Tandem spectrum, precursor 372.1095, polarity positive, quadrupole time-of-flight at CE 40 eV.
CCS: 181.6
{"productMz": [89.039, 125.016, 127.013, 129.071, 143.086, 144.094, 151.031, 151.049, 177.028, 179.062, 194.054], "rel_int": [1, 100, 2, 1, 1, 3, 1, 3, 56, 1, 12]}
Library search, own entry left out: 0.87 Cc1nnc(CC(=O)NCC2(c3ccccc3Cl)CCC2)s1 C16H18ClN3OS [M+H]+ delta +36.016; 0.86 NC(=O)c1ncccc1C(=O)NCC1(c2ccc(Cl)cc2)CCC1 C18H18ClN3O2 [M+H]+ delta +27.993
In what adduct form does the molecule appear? [M+H]+
Give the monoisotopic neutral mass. 371.1012
Which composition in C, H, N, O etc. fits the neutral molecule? C17H17ClF3N3O
Exercise: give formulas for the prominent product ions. 151.049 C5H6F3N2+; 125.016 C7H6Cl+
Canonical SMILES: c1cc(Cl)ccc1C1(CNC(=O)c2cnn(CC(F)(F)F)c2)CCC1
